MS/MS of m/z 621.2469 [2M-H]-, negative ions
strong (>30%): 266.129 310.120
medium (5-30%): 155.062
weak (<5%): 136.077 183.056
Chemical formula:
C17H17N3O3
Identify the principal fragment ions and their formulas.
310.120 C17H16N3O3-; 266.129 C16H16N3O-; 183.056 C11H7N2O-; 155.062 C10H7N2-
Proposed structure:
O=C(O)C1CCCCN1C(=O)c1cnc(-c2ccccc2)nc1
Instrument:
Bruker timsTOF Pro 2
Which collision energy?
20/40/60 eV combined
CCS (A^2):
241.0
